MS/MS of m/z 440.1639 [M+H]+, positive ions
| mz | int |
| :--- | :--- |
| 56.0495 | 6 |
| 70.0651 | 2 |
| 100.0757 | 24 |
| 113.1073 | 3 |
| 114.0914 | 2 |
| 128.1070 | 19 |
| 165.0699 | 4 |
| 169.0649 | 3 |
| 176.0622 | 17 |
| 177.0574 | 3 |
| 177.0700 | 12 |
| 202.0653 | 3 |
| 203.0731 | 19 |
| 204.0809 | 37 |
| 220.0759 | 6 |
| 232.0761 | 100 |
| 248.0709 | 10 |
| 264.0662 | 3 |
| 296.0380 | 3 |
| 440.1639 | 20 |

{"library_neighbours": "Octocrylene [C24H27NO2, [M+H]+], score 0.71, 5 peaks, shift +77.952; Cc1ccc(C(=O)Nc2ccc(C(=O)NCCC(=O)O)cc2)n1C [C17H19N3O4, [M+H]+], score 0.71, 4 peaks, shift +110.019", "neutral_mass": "439.1566", "formula": "C23H25N3O4S", "fragments": "232.0761 C16H10NO+, 204.0809 C15H10N+, 128.1070 C7H14NO+, 100.0757 C5H10NO+, 56.0495 C3H6N+", "smiles": "O=c1[nH]c2c(c3ccccc13)Cc1cc(S(=O)(=O)NCCCN3CCOCC3)ccc1-2", "instrument": "Orbitrap ID-X, MSn scans merged into one pseudo-MS2", "collision_energy": "merged NCE 20/40/45/60"}
